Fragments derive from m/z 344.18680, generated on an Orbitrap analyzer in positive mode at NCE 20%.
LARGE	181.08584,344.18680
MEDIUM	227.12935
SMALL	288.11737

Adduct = [M+H]+
Formula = C21H21N5
Smiles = Cc1ccc(Nc2c(-c3ccc(N(C)C)cc3)nc3ncccn23)cc1
